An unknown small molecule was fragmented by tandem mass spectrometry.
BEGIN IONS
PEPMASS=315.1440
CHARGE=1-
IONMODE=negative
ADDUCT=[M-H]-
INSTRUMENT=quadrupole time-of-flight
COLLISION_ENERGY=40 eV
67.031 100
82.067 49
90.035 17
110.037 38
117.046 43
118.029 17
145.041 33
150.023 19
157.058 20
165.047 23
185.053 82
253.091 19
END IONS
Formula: C14H19F3N4O
Rdbe: 6
Groups: amide; secondary amine; piperidine; pyrrolidine; pyrazole; trifluoromethyl
Smiles: CC(C)n1nccc1C(=O)NCC12CNCC1(C(F)(F)F)C2
